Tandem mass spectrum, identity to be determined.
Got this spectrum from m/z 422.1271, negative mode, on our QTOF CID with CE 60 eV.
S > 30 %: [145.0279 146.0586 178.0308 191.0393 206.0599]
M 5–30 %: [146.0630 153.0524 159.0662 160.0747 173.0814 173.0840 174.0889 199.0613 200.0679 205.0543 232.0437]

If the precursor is [M-H]-, then M = 422.1271 + 1.0073 = 423.1344 Da.
10 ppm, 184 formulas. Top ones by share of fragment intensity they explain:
C21H18FN5O4 +0.2 ppm, 100%
C19H20F3N5OS +0.7 ppm, 100%
C21H24ClF2N3S -0.9 ppm, 100%
C22H22N3O4P -1.0 ppm, 100%
Explained-intensity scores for C19H20F3N5OS and C21H18FN5O4 are indistinguishable; the molecular formula is C19H20F3N5OS (+0.7 ppm, RDBE 11).
Formulas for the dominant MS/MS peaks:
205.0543 C9H9N4S-, loss of C10H10F3NO
199.0613 C10H7N4O-, loss of C9H12F3NS
191.0393 C8H7N4S-, loss of C11H12F3NO
145.0279 C7H4F3-, loss of C12H15N5OS
Fragment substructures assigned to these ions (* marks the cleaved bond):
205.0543 *Cc1c(C)nc2nc(SC)nn2c1C
199.0613 *C(=O)CCc1c(C)nc2nc(*)nn2c1C
191.0393 *c1c(C)nc2nc(SC)nn2c1C
145.0279 *c1cccc(C(F)(F)F)c1
The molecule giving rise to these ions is CSc1nc2nc(C)c(CCC(=O)NCc3cccc(C(F)(F)F)c3)c(C)n2n1 (C19H20F3N5OS).
